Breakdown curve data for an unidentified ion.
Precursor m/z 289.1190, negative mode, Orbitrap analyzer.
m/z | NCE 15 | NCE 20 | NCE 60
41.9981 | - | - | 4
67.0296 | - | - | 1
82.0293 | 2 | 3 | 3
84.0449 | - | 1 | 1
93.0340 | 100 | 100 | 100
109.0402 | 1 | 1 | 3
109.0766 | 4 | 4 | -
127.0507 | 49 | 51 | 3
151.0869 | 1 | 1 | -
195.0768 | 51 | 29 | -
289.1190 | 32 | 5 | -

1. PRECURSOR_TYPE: [M-H]-
2. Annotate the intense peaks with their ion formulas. 195.0768 C9H11N2O3-, 127.0507 C5H7N2O2-, 93.0340 C6H5O-
3. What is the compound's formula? C15H18N2O4
4. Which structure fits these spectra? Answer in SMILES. O=C1CCC(NC(=O)CCCOc2ccccc2)C(=O)N1
